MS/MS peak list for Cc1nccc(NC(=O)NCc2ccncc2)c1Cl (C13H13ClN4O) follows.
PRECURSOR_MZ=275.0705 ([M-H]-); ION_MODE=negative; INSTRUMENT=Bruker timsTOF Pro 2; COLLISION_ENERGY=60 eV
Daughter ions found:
strong (>30%): 105.0461 [C6H5N2-]
medium (5-30%): 104.0381 [C6H4N2-] 141.0228 [C6H6ClN2-]
Ion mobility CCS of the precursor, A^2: 164.6
